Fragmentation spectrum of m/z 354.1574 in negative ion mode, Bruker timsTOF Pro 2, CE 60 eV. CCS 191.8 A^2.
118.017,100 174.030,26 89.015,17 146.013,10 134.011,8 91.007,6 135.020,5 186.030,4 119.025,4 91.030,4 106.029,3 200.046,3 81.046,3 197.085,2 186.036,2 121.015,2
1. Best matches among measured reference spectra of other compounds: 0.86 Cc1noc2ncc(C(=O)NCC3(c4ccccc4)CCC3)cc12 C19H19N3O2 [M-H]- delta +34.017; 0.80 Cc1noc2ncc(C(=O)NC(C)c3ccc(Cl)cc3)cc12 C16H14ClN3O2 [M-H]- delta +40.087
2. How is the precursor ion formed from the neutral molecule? [M-H]-
3. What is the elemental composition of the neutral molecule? C18H21N5O3
4. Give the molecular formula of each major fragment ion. 186.030 C9H4N3O2-; 174.030 C8H4N3O2-; 119.025 C6H3N2O-; 91.007 C5HNO-; 89.015 C5HN2-
5. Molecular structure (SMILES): c1c(C(=O)NCC2CCCOC2c2ccnn2C)cnc2onc(C)c12
6. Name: 3-methyl-N-{[(2R,3S)-2-(1-methyl-1H-pyrazol-5-yl)oxan-3-yl]methyl}-[1,2]oxazolo[5,4-b]pyridine-5-carboxamide
